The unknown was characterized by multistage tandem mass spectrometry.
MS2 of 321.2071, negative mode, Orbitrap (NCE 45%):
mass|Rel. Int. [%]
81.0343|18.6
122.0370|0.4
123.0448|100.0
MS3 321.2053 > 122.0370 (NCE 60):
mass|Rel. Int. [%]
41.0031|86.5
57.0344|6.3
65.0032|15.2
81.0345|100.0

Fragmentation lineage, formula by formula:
C19H29O4- -(C12H23O2)-> C7H6O2-
What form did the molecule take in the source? [M-H]-. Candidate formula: C19H30O4. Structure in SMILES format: CC(O)CCCCCCCCCC(=O)Cc1cc(O)cc(O)c1. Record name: 1-(3,5-dihydroxyphenyl)-12-hydroxytridecan-2-one.
